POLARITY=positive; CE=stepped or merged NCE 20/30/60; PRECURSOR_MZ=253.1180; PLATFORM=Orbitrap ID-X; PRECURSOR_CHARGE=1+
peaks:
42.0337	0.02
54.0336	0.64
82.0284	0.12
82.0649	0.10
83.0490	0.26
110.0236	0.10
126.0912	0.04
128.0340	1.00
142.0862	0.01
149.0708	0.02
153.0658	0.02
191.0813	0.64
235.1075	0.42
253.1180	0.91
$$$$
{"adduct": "[M+H]+", "neutral_mass": "252.1110", "precursor_ion": "C12H17N2O4+", "fragments": "235.1075 C12H15N2O3+; 191.0813 C10H11N2O2+; 54.0336 C3H4N+", "formula": "C12H16N2O4", "rdbe": "6", "smiles": "C1CC(CC(=O)O)CCN1C(=O)c1coc(C)n1"}
